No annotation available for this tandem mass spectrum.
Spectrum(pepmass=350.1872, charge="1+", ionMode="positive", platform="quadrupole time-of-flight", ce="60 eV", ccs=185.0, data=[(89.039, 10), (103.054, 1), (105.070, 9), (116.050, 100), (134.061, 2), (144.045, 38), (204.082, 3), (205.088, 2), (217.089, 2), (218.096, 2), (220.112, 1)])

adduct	[M+H]+
formula	C21H23N3O2
smiles	O=C(NCc1ccccc1CN1CCC(O)C1)c1cccc2[nH]ccc12
